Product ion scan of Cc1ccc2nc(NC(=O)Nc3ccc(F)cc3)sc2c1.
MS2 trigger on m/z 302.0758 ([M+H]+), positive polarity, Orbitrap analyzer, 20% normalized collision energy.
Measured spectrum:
(165.0481, 1000) = C8H9N2S+,(302.0759, 265) = C15H13FN3OS+,(191.0274, 99) = C9H7N2OS+,(62.0184, 79),(245.9873, 22)
